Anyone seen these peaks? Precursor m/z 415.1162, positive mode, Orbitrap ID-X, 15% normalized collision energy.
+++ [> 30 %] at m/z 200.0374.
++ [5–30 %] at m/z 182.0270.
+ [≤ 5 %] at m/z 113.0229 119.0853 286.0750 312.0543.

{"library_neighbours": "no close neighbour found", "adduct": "[M+NH4]+", "candidate_formulas": "C9H22F2N5O4PS2 (+1.2 ppm), C17H19NO8S (-1.9 ppm), C19H8FN9O (-3.0 ppm); 91 CHNOPSFCl formulas within 5 ppm", "formula": "C17H19NO8S", "fragments": "312.0543 C13H14NO6S+; 200.0374 C8H10NO3S+; 182.0270 C8H8NO2S+", "smiles": "Cc1oc(=O)oc1COC(=O)C1=C(C2CCCO2)SC2C(C(C)O)C(=O)N12", "name": "Faropenem daloxate"}
